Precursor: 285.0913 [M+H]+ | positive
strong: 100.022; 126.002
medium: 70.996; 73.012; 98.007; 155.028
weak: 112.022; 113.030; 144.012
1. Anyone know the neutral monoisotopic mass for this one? 284.0831
2. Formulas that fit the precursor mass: C12H16N2O4S (+3.3 ppm), C12H16F4OS (-6.2 ppm), C14H14F2O4 (-7.0 ppm), C9H14F2N2O6 (+7.1 ppm), C9H20N2O4S2 (-8.5 ppm); 40 CHNOPSFCl formulas within 10 ppm
3. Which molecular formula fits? C12H16N2O4S
4. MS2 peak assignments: 155.028 C6H7N2OS+, 126.002 C5H4NOS+, 100.022 C4H6NS+, 98.007 C4H4NS+
5. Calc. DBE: 6
6. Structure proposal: c1(C(=O)N(CC(=O)O)C2CCOCC2)scnc1C
7. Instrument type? Bruker timsTOF Pro 2
8. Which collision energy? 60 eV
9. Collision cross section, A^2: 165.7
